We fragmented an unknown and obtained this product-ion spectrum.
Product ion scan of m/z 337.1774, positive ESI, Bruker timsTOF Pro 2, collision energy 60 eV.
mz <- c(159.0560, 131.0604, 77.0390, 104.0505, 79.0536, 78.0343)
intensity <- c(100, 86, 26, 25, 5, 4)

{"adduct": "[M+H]+", "formula": "C18H20N6O", "smiles": "Cc1ccn2cc(C(=O)N3CCC(Nc4cccnn4)CC3)nc2c1", "name": "N-(1-{7-methylimidazo[1,2-a]pyridine-2-carbonyl}piperidin-4-yl)pyridazin-3-amine"}
